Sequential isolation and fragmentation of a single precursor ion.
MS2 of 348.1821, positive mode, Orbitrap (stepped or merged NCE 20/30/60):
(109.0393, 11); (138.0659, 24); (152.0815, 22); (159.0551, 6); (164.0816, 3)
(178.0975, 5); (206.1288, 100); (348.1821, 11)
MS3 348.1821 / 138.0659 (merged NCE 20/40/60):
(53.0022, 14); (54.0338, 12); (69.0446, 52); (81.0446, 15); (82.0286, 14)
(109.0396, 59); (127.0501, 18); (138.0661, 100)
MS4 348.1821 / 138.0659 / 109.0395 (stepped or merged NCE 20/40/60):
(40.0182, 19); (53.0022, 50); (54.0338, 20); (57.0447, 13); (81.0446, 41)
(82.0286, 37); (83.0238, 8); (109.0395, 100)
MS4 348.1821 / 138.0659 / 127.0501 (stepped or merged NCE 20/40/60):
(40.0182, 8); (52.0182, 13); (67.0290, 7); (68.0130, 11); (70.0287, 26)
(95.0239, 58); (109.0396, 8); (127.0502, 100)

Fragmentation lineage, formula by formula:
C17H23FN5O2+, minus C11H15FN2O gives C6H8N3O+, minus CH3N gives C5H5N2O+
- Determine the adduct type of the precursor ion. [M+H]+
- what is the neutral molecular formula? C17H22FN5O2
- SMILES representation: N1(c2nccc(OC)n2)CCC(COc2ncnc(CC)c2F)CC1
